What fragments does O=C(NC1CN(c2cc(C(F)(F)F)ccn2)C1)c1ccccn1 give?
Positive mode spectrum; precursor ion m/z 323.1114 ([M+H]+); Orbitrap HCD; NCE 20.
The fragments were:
strong (>30%): 323.1113 [C15H14F3N4O+]
medium (5-30%): 149.0708 [C8H9N2O+] 201.0634 [C9H8F3N2+] 305.1009 [C15H12F3N4+]
weak (<5%): 161.0709 [C9H9N2O+] 244.0691 [C10H9F3N3O+]
